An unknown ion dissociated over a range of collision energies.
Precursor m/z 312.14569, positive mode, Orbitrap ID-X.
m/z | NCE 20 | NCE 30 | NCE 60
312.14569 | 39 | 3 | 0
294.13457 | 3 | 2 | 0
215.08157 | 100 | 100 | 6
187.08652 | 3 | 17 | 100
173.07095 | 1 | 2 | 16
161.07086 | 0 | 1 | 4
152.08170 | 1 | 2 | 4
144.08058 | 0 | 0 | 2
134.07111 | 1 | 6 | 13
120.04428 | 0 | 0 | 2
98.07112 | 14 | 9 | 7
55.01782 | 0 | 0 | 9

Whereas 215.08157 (C12H11N2O2+) is the most intense fragment under gentle conditions, 187.08652 (C11H11N2O+) prevails under harsh ones.
Q: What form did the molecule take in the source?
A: [M+H]+
Q: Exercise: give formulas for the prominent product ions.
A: 215.08157 C12H11N2O2+; 187.08652 C11H11N2O+; 173.07095 C10H9N2O+; 134.07111 C7H8N3+; 98.07112 C4H8N3+
Q: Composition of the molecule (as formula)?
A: C16H17N5O2
Q: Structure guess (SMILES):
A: c1(=O)nc(CCCC(=O)Nc2cnn(C)c2)[nH]c2ccccc12
